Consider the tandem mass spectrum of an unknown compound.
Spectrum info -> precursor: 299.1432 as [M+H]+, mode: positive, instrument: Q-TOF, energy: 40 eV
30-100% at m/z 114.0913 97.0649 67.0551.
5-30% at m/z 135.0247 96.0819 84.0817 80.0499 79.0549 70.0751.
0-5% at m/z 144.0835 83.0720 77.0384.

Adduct [M+H]+ -> M = 299.1432 - 1.0073 = 298.1359 Da
Got 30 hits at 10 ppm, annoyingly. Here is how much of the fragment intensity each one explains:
C14H20ClFN4 -0.4 ppm, 96%
C12H16F2N6O +1.9 ppm, 97%
C14H22N2O3S +2.7 ppm, 97%
C12H19FN6S -5.6 ppm, 97%
C15H15FN6 +5.7 ppm, 96%
C12H16F2N6O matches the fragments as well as C14H22N2O3S; still, the formula is C14H22N2O3S (+2.7 ppm, RDBE 5).
Explaining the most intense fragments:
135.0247 C8H7S+, loss of C6H16N2O3
114.0913 C6H12NO+, loss of C8H11NO2S
97.0649 C6H9O+, loss of C8H14N2O2S
96.0819 C6H10N+, loss of C8H13NO3S
80.0499 C5H6N+, loss of C9H17NO3S
79.0549 C6H7+, loss of C8H16N2O3S
67.0551 C5H7+, loss of C9H16N2O3S
Fragment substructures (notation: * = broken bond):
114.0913 *C1(CN)CCOCC1
97.0649 *CC1(*)CCOCC1
79.0549 *c1ccccc1*
The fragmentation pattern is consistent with CCc1ccccc1S(=O)(=O)NC1(CN)CCOCC1, formula C14H22N2O3S.
